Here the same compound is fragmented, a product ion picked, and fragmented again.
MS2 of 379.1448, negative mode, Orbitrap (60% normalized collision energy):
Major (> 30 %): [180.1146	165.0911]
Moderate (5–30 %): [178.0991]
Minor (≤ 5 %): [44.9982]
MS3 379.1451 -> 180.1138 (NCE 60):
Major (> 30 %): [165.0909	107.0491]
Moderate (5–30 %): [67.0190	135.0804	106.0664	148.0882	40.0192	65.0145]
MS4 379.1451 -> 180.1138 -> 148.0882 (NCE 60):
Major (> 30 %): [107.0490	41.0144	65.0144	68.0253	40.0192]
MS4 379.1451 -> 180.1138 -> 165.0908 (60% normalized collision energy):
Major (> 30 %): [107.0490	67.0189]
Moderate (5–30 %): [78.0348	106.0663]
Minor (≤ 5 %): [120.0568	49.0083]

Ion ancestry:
C17H23N4O4S- -(C8H9NO3S)-> C9H14N3O- -(CH4O)-> C8H10N3-
C17H23N4O4S- -(C8H9NO3S)-> C9H14N3O- -(CH3)-> C8H11N3O-
Question: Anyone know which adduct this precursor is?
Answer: [M+HCOO]-
Question: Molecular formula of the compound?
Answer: C16H22N4O2S
Question: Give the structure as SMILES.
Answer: CC(NC(=O)Nc1cc(C2CCCOC2)nn1C)c1cccs1
